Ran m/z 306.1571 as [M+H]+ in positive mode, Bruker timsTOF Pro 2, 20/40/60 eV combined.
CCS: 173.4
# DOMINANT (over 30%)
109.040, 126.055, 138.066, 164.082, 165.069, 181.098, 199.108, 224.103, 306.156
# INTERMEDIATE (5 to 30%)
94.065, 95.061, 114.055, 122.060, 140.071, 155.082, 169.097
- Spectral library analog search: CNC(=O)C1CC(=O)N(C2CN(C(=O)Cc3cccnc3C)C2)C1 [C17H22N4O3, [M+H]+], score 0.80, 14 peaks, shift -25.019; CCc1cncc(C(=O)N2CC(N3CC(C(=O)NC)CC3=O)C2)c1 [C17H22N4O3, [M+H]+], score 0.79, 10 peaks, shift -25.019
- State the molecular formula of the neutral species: C14H19N5O3
- Structural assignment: CNC(=O)C1CC(=O)N(C2CN(C(=O)c3ccnn3C)C2)C1
